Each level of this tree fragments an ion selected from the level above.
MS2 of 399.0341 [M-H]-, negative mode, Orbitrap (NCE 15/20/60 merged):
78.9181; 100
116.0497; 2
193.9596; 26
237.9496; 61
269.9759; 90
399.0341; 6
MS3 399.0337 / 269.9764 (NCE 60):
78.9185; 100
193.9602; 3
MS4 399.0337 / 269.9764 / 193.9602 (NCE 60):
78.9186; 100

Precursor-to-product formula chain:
C19H16BrN2O3-, minus C9H7N gives C10H9BrNO3-, minus C2H4O3 gives C8H5BrN-
1. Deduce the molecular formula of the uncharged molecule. C19H17BrN2O3
2. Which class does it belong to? Benzoic acids and derivatives
3. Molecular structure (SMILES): COC(=O)C(Cc1c[nH]c2ccccc12)NC(=O)c1ccc(Br)cc1
